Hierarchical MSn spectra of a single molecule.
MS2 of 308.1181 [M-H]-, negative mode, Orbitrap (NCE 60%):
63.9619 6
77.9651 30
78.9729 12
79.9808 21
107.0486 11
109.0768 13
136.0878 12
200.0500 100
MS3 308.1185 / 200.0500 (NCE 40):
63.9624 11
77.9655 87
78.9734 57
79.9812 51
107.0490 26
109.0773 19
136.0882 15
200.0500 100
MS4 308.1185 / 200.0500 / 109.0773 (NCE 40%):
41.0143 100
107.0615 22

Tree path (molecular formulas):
C13H18N5O2S-, minus C6H8N2 gives C7H10N3O2S-, minus CHNO2S gives C6H9N2-
Formula	C13H19N5O2S
Smiles	CCc1cc(CNS(=O)(=O)c2cn3c(n2)CCCC3)[nH]n1
